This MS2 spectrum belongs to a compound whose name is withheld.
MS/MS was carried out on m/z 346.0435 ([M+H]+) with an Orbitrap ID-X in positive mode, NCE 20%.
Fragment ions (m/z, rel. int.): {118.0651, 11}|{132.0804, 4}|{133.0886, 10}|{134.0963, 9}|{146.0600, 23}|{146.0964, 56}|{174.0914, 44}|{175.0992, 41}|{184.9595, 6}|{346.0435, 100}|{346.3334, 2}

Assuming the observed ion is [M+H]+, M is 346.0435 - 1.0073 = 345.0362 Da.
Allowing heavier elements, C17H16BrNO2 fits at -0.6 ppm (RDBE 10).
Candidate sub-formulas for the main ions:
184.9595 C7H6BrO+, loss of C10H11NO
175.0992 C11H13NO+, loss of C6H4BrO
174.0914 C11H12NO+, loss of C6H5BrO
146.0964 C10H12N+, loss of C7H5BrO2
146.0600 C9H8NO+, loss of C8H9BrO
134.0963 C9H12N+, loss of C8H5BrO2
133.0886 C9H11N+, loss of C8H6BrO2
132.0804 C9H10N+, loss of C8H7BrO2
118.0651 C8H8N+, loss of C9H9BrO2
Putative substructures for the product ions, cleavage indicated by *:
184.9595 *COc1ccc(Br)cc1
175.0992 *CC(=O)N1CCCc2ccccc21
174.0914 *CC(=O)N1CCCc2ccccc21
134.0963 *N1CCCc2ccccc21
So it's O=C(COc1ccc(Br)cc1)N1CCCc2ccccc21, which fits C17H16BrNO2.
